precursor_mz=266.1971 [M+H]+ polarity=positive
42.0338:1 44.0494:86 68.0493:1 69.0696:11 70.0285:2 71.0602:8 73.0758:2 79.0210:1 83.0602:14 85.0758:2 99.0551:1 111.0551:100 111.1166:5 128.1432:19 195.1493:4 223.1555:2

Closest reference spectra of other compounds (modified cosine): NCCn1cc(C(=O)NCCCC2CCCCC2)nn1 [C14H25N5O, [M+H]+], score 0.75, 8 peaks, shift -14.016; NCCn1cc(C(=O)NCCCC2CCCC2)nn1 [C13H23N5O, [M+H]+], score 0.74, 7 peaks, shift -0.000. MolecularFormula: C13H23N5O. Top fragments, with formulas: 128.1432 C8H18N+; 111.1166 C8H15+; 69.0696 C5H9+; 44.0494 C2H6N+. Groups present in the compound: amide, primary amine. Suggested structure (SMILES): NCCn1cc(C(=O)NCCC2CCCCC2)nn1. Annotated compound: 1-(2-aminoethyl)-N-(2-cyclohexylethyl)-1H-1,2,3-triazole-4-carboxamide. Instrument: Orbitrap ID-X. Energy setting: 30% (normalized).
